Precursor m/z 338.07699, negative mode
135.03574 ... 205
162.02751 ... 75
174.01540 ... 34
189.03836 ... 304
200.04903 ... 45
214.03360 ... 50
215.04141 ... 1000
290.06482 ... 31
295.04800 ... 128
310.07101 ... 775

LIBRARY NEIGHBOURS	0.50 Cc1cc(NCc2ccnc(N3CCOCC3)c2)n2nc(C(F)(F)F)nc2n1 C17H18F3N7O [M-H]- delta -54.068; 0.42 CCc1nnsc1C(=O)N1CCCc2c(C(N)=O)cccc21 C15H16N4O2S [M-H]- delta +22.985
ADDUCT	[M-H]-
NEUTRAL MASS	339.0856
FORMULA	C13H9F4N7
RDBE	11
GROUPS	benzene ring; pyrimidine; trifluoromethyl; aryl fluoride
SMILES	CNc1ncc(-c2nnnn2-c2ccc(F)cc2)c(C(F)(F)F)n1
INSTRUMENT	Orbitrap ID-X
COLLISION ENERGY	NCE 30%
